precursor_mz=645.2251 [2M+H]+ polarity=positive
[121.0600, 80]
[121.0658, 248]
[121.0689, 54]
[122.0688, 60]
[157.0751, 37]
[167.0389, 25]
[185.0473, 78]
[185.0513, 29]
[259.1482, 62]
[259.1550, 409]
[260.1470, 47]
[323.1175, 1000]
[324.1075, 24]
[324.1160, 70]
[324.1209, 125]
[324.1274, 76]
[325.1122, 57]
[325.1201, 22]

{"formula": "C14H18N4O3S", "fragments": "323.1175 C14H19N4O3S+, 121.0658 C8H9O+", "groups": "methoxy, sulfonamide, benzene ring", "smiles": "COc1cccc(CS(=O)(=O)NC2CCCn3ncnc32)c1", "instrument": "Bruker timsTOF Pro 2", "collision_energy": "40 eV"}
